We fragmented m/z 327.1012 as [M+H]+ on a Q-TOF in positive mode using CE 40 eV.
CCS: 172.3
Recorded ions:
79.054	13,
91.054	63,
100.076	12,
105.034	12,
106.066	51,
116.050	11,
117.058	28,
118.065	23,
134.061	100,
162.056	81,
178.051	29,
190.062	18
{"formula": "C14H18N2O5S", "smiles": "CC1COCCN1S(=O)(=O)c1ccc(N2CCOC2=O)cc1"}
